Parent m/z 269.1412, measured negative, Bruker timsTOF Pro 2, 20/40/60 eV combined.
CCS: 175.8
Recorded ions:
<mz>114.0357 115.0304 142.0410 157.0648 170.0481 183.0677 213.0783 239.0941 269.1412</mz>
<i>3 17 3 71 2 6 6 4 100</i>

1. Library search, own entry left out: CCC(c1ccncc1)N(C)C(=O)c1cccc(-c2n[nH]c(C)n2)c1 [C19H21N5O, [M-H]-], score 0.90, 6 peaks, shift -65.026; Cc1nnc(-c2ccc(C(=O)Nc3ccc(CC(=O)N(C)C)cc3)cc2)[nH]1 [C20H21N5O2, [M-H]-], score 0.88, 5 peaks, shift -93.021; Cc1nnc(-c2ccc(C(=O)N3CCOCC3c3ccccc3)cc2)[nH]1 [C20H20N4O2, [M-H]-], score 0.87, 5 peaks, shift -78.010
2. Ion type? [M-H]-
3. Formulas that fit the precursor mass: C15H18N4O (+1.5 ppm), C7H22N6O3S (+3.9 ppm), C14H22O5 (+6.5 ppm), C9H20F2N4O3 (-6.9 ppm), C9H23ClN4O3 (+9.7 ppm); 16 CHNOPSFCl formulas within 10 ppm
4. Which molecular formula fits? C15H18N4O
5. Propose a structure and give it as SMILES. Cc1nnc(-c2ccc(C(=O)NC3CC3(C)C)cc2)[nH]1
